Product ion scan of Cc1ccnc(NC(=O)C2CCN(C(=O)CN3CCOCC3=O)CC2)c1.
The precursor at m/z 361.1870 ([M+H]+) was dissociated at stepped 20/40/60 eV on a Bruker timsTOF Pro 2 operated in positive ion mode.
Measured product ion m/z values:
mass=84.0814, height=5 / mass=86.0604, height=67 / mass=109.0766, height=42 / mass=112.0762, height=15 / mass=114.0554, height=73 / mass=142.0504, height=43 / mass=220.1451, height=46 / mass=361.1880, height=100
Collision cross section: 181.3
